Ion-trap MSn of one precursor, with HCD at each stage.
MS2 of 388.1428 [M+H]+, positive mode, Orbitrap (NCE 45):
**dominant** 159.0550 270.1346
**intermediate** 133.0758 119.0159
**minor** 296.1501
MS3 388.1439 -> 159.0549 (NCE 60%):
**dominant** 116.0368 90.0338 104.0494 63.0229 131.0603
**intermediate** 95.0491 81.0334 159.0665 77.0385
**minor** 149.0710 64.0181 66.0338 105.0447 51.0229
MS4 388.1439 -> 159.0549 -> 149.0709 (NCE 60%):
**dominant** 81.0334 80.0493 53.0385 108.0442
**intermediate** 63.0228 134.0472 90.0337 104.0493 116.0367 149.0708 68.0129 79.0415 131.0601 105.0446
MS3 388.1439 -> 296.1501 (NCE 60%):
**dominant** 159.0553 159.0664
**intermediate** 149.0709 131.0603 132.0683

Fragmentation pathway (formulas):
C18H22N5O3S+ -(C2H4O2S)-> C16H18N5O+
{"formula": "C18H21N5O3S", "smiles": "Cc1nn(C2CCS(=O)(=O)C2)c(C)c1NC(=O)c1ccc2c(c1)ncn2C"}
